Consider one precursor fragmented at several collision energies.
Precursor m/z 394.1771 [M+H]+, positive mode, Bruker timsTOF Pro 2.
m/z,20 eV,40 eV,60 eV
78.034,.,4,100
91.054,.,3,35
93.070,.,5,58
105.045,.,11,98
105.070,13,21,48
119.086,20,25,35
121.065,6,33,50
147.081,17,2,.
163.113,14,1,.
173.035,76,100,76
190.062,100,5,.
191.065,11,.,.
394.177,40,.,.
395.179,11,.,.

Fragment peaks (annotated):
190.062 C9H8N3O2+, 173.035 C9H5N2O2+, 163.113 C11H15O+, 147.081 C10H11O+, 119.086 C9H11+, 105.070 C8H9+, 93.070 C7H9+, 91.054 C7H7+
What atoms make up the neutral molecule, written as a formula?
C22H23N3O4
Annotated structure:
Cc1ccc(C(CC(=O)OC(C)C)NC(=O)c2cnc3ccccn3c2=O)cc1
What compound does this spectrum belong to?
propan-2-yl 3-(4-methylphenyl)-3-({4-oxo-4H-pyrido[1,2-a]pyrimidin-3-yl}formamido)propanoate
